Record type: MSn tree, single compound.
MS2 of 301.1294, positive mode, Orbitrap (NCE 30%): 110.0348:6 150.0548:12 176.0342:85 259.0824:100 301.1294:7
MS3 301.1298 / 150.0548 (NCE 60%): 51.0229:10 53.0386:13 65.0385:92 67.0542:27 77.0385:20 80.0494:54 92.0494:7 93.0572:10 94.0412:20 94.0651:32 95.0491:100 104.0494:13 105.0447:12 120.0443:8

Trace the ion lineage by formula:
C15H17N4O3+, minus C7H9N3O gives C8H8NO2+
{"adduct": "[M+H]+", "formula": "C15H16N4O3", "smiles": "CC(C)n1cc(NC(=O)c2ccc3c(c2)NC(=O)CO3)cn1"}
